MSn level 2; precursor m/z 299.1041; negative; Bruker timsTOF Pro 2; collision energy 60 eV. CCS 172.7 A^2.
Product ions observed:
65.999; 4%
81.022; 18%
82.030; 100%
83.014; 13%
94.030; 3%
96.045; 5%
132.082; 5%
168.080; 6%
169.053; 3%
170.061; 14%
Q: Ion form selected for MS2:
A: [M-H]-
Q: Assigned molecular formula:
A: C16H16N2O4
Q: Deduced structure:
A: Cc1cc(CC(=O)Nc2ccc(C3CC3C(=O)O)cc2)no1
